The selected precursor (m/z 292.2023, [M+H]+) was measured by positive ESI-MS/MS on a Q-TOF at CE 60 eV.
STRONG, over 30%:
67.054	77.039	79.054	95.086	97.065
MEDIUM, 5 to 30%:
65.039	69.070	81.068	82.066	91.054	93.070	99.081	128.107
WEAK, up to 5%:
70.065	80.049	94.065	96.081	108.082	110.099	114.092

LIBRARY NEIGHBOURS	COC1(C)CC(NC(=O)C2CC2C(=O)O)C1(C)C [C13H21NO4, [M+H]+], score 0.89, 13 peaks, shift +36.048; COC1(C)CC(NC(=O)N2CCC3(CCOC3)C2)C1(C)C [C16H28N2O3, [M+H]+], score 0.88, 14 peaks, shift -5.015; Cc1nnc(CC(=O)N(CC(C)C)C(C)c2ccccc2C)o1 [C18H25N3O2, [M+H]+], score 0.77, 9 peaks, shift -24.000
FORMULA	C16H25N3O2
SMILES	Cc1noc(C(NCC2CC=CCC2)C2CCOCC2)n1
